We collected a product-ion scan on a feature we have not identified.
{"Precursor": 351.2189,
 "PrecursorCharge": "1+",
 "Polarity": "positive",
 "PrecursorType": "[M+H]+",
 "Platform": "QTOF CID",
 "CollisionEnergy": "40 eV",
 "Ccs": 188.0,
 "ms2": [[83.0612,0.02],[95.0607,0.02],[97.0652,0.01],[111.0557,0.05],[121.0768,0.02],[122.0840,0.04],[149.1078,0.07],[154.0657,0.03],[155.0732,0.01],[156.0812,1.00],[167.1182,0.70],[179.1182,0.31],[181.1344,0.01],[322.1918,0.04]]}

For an [M+H]+ ion, the uncharged species has mass 351.2189 - 1.0073 = 350.2116 Da.
The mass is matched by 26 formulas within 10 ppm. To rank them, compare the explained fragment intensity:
C21H26N4O +2.7 ppm, 99%
C18H27FN4O2 -0.5 ppm, 96%
C19H31N2O2P -2.0 ppm, 96%
C18H30N4OS -6.9 ppm, 96%
Best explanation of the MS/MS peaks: C21H26N4O (+2.7 ppm, RDBE 11).
Fragment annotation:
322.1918 C20H24N3O+, loss of CH3N
179.1182 C10H15N2O+, loss of C11H12N2
167.1182 C9H15N2O+, loss of C12H12N2
156.0812 C11H10N+, loss of C10H17N3O
149.1078 C9H13N2+, loss of C12H14N2O
122.0840 C7H10N2+, loss of C14H17N2O
111.0557 C5H7N2O+, loss of C16H20N2
Identification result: {[(2R,3S)-2-(1-methyl-1H-imidazol-2-yl)oxan-3-yl]methyl}[(8-methylquinolin-6-yl)methyl]amine (C21H26N4O) with SMILES Cc1cc(CNCC2CCCOC2c2nccn2C)cc2cccnc12.
